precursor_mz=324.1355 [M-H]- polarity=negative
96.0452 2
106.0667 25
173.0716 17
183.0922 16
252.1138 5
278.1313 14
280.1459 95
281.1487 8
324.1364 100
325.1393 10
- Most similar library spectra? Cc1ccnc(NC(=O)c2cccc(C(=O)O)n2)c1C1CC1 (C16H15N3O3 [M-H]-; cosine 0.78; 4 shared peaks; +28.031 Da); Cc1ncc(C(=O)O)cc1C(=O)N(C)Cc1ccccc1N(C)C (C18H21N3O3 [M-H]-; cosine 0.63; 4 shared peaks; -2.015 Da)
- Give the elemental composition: C18H19N3O3
- What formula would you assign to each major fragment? 280.1459 C17H18N3O-; 278.1313 C17H16N3O-; 252.1138 C15H14N3O-; 183.0922 C12H11N2-; 173.0716 C10H9N2O-; 106.0667 C7H8N-
- Losses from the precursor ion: CO2 (carbon dioxide) to 280.1459, CH2O2 (formic acid (or H2O + CO)) to 278.1313
- Connectivity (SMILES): CN(c1ccccc1)c1ccc(C(=O)N2CCCC2C(=O)O)cn1
- Instrument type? Bruker timsTOF Pro 2
- CE: 20 eV
- CCS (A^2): 252.1
